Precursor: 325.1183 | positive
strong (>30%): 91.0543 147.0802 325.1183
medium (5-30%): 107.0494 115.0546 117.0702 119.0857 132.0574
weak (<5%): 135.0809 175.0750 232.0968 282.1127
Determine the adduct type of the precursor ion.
[M+H]+
Formulas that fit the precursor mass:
C18H16N2O4 (+0.1 ppm), C10H17F5N2O4 (+0.5 ppm), C12H21ClF4O3 (-1.6 ppm), C14H20F3O3P (+2.5 ppm); 32 CHNOPSFCl formulas within 5 ppm
What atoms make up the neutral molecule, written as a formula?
C18H16N2O4
What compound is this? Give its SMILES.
COc1ccc(C2(C(=O)Nc3cc(-c4ccco4)no3)CC2)cc1
Q: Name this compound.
N-[3-(FURAN-2-YL)-1,2-OXAZOL-5-YL]-1-(4-METHOXYPHENYL)CYCLOPROPANE-1-CARBOXAMIDE
Which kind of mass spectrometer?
Orbitrap ID-X
CE:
stepped or merged NCE 20/30/60
